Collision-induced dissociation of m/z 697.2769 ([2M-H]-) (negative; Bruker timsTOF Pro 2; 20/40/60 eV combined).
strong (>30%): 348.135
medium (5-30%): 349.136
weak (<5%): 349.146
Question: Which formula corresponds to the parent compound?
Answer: C20H19N3O3
Question: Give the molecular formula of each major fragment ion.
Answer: 348.135 C20H18N3O3-
Question: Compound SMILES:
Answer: Cc1ccc(Oc2cc(CNC(=O)c3cc[nH]c(=O)c3)ccn2)cc1C
